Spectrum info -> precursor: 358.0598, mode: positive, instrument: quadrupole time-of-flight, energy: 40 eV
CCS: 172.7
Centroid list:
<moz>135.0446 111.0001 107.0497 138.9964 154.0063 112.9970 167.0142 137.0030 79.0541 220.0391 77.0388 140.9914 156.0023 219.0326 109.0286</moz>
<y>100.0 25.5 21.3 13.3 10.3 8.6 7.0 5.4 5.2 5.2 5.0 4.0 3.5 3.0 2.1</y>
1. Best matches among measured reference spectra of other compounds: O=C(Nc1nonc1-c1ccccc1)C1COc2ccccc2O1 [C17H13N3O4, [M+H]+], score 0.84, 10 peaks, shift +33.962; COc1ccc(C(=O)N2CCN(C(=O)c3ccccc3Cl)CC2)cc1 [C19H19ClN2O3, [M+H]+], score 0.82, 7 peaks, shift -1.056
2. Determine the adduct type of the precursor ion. [M+H]+
3. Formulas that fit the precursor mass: C17H12ClN3O4 (+2.5 ppm), C13H5F2N9O2 (-2.5 ppm), C9H16ClN5O6S (+4.3 ppm), C10H8F5N5O4 (+8.1 ppm), C18H15NO3S2 (+8.9 ppm); 130 CHNOPSFCl formulas within 10 ppm
4. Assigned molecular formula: C17H12ClN3O4
5. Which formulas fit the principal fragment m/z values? 135.0446 C8H7O2+, 111.0001 C6H4Cl+, 107.0497 C7H7O+, 79.0541 C6H7+, 77.0388 C6H5+
6. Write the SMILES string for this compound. c1cccc2c1OCC(C(=O)Nc1nonc1-c1ccc(Cl)cc1)O2
7. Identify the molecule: N-[4-(4-chlorophenyl)-1,2,5-oxadiazol-3-yl]-2,3-dihydro-1,4-benzodioxine-2-carboxamide
